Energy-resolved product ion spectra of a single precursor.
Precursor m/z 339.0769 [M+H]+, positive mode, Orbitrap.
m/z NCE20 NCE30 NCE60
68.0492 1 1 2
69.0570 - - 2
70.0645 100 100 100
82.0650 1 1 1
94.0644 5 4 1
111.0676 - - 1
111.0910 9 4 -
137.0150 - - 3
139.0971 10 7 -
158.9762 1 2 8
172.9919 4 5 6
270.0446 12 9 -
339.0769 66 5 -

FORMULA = C15H16Cl2N4O
SMILES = O=C(CCc1ccc(Cl)c(Cl)c1)N1CCC(n2ccnn2)C1
